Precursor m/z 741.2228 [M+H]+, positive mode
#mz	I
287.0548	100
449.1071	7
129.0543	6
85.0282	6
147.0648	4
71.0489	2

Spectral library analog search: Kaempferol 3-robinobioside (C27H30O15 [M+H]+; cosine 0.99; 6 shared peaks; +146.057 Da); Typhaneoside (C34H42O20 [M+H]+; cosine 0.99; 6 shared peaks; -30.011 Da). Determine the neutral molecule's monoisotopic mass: 740.2164. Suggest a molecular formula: C33H40O19. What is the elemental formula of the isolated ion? C33H41O19+. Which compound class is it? Phenylpropanoids and polyketides > Flavonoids > Flavonoid glycosides. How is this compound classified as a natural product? Shikimates and Phenylpropanoids > Flavonoids > Flavonols. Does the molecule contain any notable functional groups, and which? phenol; alcohol; glycoside; benzene ring. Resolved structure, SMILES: CC1OC(OCC2OC(Oc3c(-c4ccc(O)cc4)oc4cc(O)cc(O)c4c3=O)C(OC3OC(C)C(O)C(O)C3O)C(O)C2O)C(O)C(O)C1O. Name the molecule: Clitorin. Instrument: Orbitrap ID-X. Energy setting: 20% (normalized).
